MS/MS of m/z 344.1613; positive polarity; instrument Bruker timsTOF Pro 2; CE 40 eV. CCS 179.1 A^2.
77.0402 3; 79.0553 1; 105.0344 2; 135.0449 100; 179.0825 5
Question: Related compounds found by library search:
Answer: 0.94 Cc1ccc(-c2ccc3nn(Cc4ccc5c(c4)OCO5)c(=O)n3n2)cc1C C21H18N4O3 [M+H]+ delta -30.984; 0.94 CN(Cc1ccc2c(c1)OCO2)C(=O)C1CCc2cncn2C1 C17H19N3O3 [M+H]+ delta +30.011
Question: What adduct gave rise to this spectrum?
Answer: [M+H]+
Question: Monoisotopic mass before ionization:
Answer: 343.1532
Question: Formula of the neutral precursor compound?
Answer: C18H21N3O4
Question: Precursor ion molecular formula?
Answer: C18H22N3O4+
Question: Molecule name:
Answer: (2R,3R)-N-[(1,3-dioxaindan-5-yl)methyl]-N-methyl-2-(1-methyl-1H-imidazol-2-yl)oxolane-3-carboxamide
Question: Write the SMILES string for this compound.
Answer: CN(Cc1ccc2c(c1)OCO2)C(=O)C1CCOC1c1nccn1C
